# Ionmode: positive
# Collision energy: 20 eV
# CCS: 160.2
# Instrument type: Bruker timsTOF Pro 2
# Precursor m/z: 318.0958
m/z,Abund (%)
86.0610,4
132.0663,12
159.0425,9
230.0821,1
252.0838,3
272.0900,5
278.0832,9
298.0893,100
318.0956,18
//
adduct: [M+H]+
formula: C14H14F3NO4
smiles: c1cccc(CC(=O)N2CCOC(C(=O)O)C2)c1C(F)(F)F
